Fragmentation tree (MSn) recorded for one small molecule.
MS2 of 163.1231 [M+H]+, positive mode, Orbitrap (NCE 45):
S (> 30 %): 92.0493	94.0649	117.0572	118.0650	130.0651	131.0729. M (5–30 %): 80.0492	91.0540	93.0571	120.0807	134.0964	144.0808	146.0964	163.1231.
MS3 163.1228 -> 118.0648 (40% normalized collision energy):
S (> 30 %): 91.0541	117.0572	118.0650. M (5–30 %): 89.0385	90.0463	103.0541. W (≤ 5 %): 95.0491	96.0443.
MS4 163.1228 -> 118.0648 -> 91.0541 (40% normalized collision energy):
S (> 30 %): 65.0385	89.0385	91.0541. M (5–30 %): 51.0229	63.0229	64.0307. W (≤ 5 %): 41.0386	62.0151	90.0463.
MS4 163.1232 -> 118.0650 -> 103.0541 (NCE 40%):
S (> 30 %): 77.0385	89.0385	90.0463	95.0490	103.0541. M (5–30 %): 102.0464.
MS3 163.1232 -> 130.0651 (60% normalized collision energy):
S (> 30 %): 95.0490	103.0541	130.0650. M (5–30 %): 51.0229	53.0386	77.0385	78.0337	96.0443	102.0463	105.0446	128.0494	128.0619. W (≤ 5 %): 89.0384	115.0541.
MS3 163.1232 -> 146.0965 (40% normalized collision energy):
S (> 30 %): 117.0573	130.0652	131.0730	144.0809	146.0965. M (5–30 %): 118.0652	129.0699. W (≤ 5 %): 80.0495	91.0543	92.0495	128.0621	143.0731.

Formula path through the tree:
C10H15N2+ -(C2H7N)-> C8H8N+ -(CHN)-> C7H7+
C10H15N2+ -(C2H7N)-> C8H8N+ -(HN)-> C8H7+
C10H15N2+ -(CH7N)-> C9H8N+
C10H15N2+ -(H3N)-> C10H12N+
{"formula": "C10H14N2", "name": "3-(piperidin-2-yl)pyridine", "smiles": "c1cncc(C2CCCCN2)c1", "reported_from": "Nicotiana glauca, Anabasis aphylla, among others"}
